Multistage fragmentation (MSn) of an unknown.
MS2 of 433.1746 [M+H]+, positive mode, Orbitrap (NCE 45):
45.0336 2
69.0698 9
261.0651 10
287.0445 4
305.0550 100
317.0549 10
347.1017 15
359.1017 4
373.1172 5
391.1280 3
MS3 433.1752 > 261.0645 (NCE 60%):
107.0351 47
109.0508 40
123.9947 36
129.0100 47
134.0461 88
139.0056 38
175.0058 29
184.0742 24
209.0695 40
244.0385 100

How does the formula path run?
C20H26ClN6O3+ -(C9H16O3)-> C11H10ClN6+
1. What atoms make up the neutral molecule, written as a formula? C20H25ClN6O3
2. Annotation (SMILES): CC(C)C(CO)Nc1nc(Nc2ccc(C(=O)O)c(Cl)c2)c2ncn(C(C)C)c2n1
3. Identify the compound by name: Purvalanol B
